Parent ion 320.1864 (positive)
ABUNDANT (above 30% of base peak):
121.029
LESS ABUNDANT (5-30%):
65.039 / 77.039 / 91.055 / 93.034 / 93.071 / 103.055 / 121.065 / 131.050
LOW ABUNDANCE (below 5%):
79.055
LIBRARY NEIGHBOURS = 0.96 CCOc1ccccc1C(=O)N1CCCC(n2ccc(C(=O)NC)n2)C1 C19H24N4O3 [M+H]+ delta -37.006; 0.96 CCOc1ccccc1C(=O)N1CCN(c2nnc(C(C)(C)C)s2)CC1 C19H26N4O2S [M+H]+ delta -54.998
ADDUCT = [M+H]+
CANDIDATE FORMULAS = C19H21N5 (-1.8 ppm), C18H25NO4 (+2.4 ppm), C8H24ClF2N9 (-6.3 ppm), C13H25F4NO3 (+6.5 ppm), C18H26ClN3 (-7.5 ppm); 19 CHNOPSFCl formulas within 10 ppm
FORMULA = C18H25NO4
FRAGMENTS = 131.050 C9H7O+, 121.065 C8H9O+, 121.029 C7H5O2+, 103.055 C8H7+, 93.034 C6H5O+
SMILES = CCOc1ccccc1C(=O)NCC12CCCC(CO)(CO1)C2
INSTRUMENT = Bruker timsTOF Pro 2
COLLISION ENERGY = 60 eV
CCS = 175.2
